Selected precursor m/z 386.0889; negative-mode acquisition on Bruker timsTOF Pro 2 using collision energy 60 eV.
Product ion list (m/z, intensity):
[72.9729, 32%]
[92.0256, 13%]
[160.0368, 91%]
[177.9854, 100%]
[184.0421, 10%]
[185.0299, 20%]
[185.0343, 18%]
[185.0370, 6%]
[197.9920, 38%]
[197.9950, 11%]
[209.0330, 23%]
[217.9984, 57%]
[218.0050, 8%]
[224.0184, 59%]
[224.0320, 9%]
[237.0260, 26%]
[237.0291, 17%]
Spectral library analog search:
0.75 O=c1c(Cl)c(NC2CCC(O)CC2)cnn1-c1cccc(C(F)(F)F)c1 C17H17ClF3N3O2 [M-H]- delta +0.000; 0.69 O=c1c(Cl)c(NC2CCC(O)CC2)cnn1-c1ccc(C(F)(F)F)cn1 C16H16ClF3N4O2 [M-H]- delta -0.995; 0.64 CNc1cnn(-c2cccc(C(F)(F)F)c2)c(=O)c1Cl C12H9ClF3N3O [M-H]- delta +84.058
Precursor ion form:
[M-H]-
Neutral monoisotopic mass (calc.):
387.0961
Candidate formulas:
C17H17ClF3N3O2 (+0.1 ppm), C9H18ClF4N5O5 (+7.5 ppm), C15H18F5NO3S (+8.8 ppm), C15H13N7O6 (+8.9 ppm); 148 CHNOPSFCl formulas within 10 ppm
Top-ranked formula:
C17H17ClF3N3O2
Give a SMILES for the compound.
O=c1c(Cl)c(NCCC2CCCO2)cnn1-c1cccc(C(F)(F)F)c1
Name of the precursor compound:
4-chloro-5-{[2-(oxolan-2-yl)ethyl]amino}-2-[3-(trifluoromethyl)phenyl]-2,3-dihydropyridazin-3-one
